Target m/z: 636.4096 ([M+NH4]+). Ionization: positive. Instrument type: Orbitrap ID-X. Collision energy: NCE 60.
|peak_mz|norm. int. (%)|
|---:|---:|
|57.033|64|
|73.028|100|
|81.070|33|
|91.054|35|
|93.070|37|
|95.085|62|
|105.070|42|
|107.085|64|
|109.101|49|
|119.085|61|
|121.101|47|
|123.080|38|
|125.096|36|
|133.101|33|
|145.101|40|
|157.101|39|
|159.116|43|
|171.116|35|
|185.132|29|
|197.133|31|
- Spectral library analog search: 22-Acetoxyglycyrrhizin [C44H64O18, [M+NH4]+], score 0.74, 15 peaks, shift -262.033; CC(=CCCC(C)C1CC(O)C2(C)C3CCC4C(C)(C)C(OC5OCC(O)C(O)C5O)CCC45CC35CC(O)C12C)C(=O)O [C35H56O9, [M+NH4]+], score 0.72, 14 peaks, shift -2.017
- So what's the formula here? C35H54O9
- Fragment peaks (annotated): 107.085 C8H11+, 73.028 C3H5O2+, 57.033 C3H5O+
- Mass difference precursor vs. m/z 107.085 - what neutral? C27H47NO9
- What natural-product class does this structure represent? Terpenoids > Triterpenoids
- Molecular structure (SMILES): CC1CC2OC3(OC2C(C)(C)O)C1C1(C)CCC24CC25CCC(OC2OCC(O)C(O)C2O)C(C)(C)C5CC=C4C1(C)C3O
